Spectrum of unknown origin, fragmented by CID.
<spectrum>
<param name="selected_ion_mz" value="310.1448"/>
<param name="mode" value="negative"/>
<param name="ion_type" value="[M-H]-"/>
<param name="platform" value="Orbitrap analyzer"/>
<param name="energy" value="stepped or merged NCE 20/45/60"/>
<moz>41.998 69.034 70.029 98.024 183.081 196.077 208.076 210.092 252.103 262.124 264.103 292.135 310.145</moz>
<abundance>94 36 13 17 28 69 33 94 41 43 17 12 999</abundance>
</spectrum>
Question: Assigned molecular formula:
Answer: C19H21NO3
Question: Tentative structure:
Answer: O=C(NCC1(O)CCOCC1)c1ccc(-c2ccccc2)cc1
